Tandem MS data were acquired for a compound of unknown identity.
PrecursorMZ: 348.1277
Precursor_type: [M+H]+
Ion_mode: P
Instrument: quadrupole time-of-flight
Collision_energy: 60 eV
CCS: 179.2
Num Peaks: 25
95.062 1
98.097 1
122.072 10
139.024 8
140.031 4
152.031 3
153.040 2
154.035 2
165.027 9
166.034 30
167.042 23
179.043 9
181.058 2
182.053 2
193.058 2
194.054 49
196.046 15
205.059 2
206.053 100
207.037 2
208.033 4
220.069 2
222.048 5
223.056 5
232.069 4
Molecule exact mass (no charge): 347.1194
Which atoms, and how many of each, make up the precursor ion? C16H16F2N5O2+
Main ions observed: 206.053 C10H6F2N3+, 194.054 C9H6F2N3+, 179.043 C9H5F2N2+, 167.042 C8H5F2N2+, 165.027 C8H3F2N2+
Candidate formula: C16H15F2N5O2
Which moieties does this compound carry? methoxy; aniline nitrogen; benzene ring; pyrrolidine; pyrimidine; aryl fluoride
2D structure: COC1CC(c2nnc(C)o2)N(c2ncnc3cc(F)c(F)cc23)C1
